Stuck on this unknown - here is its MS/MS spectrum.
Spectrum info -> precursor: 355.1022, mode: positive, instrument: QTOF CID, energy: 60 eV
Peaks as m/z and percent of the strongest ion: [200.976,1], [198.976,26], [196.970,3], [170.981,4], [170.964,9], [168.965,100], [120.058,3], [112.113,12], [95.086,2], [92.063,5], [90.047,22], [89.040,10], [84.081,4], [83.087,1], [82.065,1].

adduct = [M+H]+
formula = C16H23BrN2O2
groups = amide, methoxy, primary amine, benzene ring, piperidine, aryl bromide
smiles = COc1ccc(Br)cc1CC(=O)N1CCCC(C(C)N)C1
